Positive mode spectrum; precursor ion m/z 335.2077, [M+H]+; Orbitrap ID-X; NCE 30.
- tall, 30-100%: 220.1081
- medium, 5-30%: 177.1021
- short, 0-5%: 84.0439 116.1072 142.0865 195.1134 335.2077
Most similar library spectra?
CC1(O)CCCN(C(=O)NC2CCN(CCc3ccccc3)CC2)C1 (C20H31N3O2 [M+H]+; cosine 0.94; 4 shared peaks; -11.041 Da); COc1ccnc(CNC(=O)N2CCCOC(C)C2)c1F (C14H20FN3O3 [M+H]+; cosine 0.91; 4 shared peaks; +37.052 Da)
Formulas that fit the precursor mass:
C17H26N4O3 (-0.2 ppm), C11H27N8O2P (+2.9 ppm), C14H27FN4O4 (-3.6 ppm), C12H26F4N4O2 (+3.7 ppm); 10 CHNOPSFCl formulas within 5 ppm
Molecular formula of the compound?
C17H26N4O3
Which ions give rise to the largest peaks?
220.1081 C11H14N3O2+; 177.1021 C10H13N2O+
If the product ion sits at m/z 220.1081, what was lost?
C6H13NO
Annotated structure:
CC1CN(C(=O)NCc2cccc(N3CCOCC3)n2)C(C)CO1
